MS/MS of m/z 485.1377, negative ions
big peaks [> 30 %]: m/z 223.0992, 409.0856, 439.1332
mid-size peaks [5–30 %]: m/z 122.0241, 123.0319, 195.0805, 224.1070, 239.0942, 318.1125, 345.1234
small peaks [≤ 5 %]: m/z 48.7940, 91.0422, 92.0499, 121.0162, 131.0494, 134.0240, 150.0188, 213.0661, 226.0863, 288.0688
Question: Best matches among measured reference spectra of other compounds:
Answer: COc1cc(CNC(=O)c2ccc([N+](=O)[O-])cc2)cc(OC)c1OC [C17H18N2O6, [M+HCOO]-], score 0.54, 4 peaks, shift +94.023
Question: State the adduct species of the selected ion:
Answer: [M+HCOO]-
Question: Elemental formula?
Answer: C23H24N2O5S
Question: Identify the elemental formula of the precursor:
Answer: C24H25N2O7S-
Question: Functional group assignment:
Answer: amide, methoxy, aniline nitrogen, sulfonamide, benzene ring
Question: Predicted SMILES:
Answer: COc1ccc(OC)c(NS(=O)(=O)c2ccc(NC(=O)CCc3ccccc3)cc2)c1
Question: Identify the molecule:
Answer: N-[4-[(2,5-dimethoxyphenyl)sulfamoyl]phenyl]-3-phenylpropanamide
Question: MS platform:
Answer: Orbitrap ID-X
Question: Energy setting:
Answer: merged NCE 15/20/60
